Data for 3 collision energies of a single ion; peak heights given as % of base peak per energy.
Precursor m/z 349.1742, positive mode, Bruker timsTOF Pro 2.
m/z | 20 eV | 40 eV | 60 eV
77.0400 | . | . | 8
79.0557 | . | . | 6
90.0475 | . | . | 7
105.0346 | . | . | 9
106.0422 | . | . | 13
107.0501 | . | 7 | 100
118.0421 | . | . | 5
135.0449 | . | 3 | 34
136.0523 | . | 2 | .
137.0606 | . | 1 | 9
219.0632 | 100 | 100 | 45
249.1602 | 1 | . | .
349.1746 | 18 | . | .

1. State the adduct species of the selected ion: [M+H]+
2. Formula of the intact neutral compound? C16H23F3N2O3
3. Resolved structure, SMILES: COc1cc(CNCC2CN(C)CCO2)ccc1OCC(F)(F)F
